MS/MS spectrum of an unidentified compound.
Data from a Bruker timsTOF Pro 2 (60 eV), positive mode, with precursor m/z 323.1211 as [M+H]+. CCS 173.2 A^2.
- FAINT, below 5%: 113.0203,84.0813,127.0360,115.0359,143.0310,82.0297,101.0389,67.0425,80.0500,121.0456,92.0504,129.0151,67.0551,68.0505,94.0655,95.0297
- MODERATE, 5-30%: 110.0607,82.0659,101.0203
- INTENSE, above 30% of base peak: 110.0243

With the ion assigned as [M+H]+, the free molecule has mass 323.1211 - 1.0073 = 322.1138.
61 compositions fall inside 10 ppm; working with C16H16F2N2O3 (+2.9 ppm; RDBE 9).
Product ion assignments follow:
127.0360 C7H5F2+, loss of C9H12N2O3
113.0203 C6H3F2+, loss of C10H14N2O3
101.0203 C5H3F2+, loss of C11H14N2O3
84.0813 C5H10N+, loss of C11H7F2NO3; tetrahydropyridinium (piperidine type)
82.0659 C5H8N+, loss of C11H9F2NO3
Fragment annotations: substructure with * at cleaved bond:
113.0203 *c1ccc(F)cc1F
84.0813 *C1CCN(*)CC1
82.0659 *C1CCN(*)CC1
Conclusion: 4-(2,4-difluorophenoxy)-1-(5-methyl-1,2-oxazole-3-carbonyl)piperidine, C16H16F2N2O3, Cc1cc(C(=O)N2CCC(Oc3ccc(F)cc3F)CC2)no1.
